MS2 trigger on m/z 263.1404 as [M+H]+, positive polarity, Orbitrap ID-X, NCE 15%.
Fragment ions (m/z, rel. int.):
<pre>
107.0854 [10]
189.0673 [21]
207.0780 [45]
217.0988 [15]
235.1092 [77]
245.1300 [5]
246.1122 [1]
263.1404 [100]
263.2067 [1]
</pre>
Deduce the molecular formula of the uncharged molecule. C12H23O4P. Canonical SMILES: CCOP(=O)(CC(=O)C1CCCCC1)OCC.
